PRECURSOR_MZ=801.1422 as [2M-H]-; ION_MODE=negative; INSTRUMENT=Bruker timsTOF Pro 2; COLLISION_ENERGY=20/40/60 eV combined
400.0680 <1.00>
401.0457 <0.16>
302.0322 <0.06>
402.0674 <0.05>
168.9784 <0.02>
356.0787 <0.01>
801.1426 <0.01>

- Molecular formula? C17H15ClF3N3O3
- Write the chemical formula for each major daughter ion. 400.0680 C17H14ClF3N3O3-
- SMILES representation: O=C(NCC1(C(=O)O)CC1)c1ccc(Cn2cc(Cl)c(C(F)(F)F)n2)cc1
